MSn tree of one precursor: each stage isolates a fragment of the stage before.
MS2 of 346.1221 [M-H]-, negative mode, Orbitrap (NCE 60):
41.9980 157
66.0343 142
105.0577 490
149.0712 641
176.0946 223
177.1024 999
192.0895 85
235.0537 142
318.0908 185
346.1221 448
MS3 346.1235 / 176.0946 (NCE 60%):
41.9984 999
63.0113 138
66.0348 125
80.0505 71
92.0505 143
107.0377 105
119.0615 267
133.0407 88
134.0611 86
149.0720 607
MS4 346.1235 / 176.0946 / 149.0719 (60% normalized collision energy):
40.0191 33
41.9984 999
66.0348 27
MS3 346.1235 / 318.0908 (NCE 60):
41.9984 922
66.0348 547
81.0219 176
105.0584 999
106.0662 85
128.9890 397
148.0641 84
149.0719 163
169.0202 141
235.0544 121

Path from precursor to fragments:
C17H20N3O3S-, minus C7H8NO2S gives C10H12N2O-, minus C2H3 gives C8H9N2O-
C17H20N3O3S-, minus C2H4 gives C15H16N3O3S-
Formula	C17H21N3O3S
Name	2-ETHYL-N-(3-METHYLPHENYL)-1-OXO-1H,2H,3H,4H,5H-PYRROLO[1,2-A][1,4]DIAZEPINE-8-SULFONAMIDE
Smiles	CCN1CCCn2cc(S(=O)(=O)Nc3cccc(C)c3)cc2C1=O
